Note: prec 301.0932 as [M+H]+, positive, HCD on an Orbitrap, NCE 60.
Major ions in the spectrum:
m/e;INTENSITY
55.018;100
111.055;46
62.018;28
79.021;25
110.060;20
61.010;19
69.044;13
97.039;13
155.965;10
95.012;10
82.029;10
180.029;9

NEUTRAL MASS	300.0859
PRECURSOR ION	C14H13N4O4+
FORMULA	C14H12N4O4
GROUPS	amide; furan
SMILES	Cc1noc(C2CN(C(=O)c3cc(-c4ccco4)on3)C2)n1
